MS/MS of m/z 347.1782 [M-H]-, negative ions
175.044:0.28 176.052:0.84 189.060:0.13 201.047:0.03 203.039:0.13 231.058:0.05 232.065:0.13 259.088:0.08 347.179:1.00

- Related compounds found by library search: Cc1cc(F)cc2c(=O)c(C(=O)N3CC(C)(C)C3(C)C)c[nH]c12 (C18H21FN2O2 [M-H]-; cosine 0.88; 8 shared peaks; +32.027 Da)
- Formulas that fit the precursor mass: C14H28F4N2OS (-1.1 ppm), C19H25FN2O3 (+1.6 ppm), C17H27F3N2S (+2.2 ppm), C14H26ClFN6O (+4.1 ppm), C14H28N4O4S (+6.7 ppm); 41 CHNOPSFCl formulas within 10 ppm
- Formula: C19H25FN2O3
- How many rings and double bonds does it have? 8
- Propose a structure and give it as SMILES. Cc1cc(F)cc2c(=O)c(C(=O)NCC(CCO)CC(C)C)c[nH]c12
- Instrument: Bruker timsTOF Pro 2
- Which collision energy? 40 eV
- CCS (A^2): 187.5
